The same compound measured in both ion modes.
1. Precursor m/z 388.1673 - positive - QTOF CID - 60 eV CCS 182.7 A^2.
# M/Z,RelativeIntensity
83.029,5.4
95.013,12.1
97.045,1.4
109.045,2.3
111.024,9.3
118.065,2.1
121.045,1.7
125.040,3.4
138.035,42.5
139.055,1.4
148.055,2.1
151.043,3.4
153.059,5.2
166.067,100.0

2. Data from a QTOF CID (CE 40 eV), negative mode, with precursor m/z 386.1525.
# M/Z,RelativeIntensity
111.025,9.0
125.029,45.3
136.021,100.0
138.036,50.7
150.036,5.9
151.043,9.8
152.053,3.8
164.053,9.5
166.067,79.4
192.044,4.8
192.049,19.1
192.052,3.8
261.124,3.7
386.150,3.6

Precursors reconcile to 387.1600 from 388.1673 as [M+H]+; 387.1598 from 386.1525 as [M-H]-.
1. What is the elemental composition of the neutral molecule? C20H22FN3O4
2. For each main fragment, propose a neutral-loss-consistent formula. from the [M+H]+ precursor, 166.067 C9H9FNO+; 138.035 C7H5FNO+; 111.024 C6H4FO+; 95.013 C5H3O2+; 83.029 C5H4F+
3. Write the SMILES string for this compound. O=C(CN1CCOc2cc(F)ccc21)NC1CCN(C(=O)c2ccco2)CC1
